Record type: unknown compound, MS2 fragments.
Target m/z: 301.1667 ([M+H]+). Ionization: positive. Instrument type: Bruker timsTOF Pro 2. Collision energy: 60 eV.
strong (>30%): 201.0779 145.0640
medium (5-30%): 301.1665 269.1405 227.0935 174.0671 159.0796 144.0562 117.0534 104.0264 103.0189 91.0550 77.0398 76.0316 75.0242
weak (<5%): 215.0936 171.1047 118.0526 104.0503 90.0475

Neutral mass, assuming [M+H]+: 301.1667 - 1.0073 = 300.1594 Da.
Note: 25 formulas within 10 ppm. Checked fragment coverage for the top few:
C8H22ClFN8O +1.7 ppm, 49%
C16H20N4O2 +2.7 ppm, 79%
C11H21ClN8 +5.5 ppm, 38%
C11H20F4N4O +7.0 ppm, 44%
C9H17FN10O +7.8 ppm, 70%
C16H20N4O2 accounts for the largest share of fragment intensity and is selected (+2.7 ppm, RDBE 9).
Peak-by-peak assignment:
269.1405 C15H17N4O+, loss of CH4O
201.0779 C10H9N4O+, loss of C6H12O
174.0671 C9H8N3O+, loss of C7H13NO
145.0640 C10H9O+, loss of C6H12N4O
91.0550 C7H7+, loss of C9H14N4O2
77.0398 C6H5+, loss of C10H16N4O2; phenyl
76.0316 C6H4+, loss of C10H17N4O2
Fragments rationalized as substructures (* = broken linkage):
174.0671 *C(=O)c1ccc(-n2cnnc2)cc1
77.0398 *c1ccc(*)cc1
76.0316 *c1ccc(*)cc1
These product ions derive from CC1(C)CN(C(=O)c2ccc(-n3cnnc3)cc2)CCC1O, molecular formula C16H20N4O2.
